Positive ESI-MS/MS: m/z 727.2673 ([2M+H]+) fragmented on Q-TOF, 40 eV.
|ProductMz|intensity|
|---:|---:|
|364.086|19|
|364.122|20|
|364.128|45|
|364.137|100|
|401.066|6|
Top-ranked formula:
C20H15F2N5
Give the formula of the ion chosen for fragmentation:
C40H31F4N10+
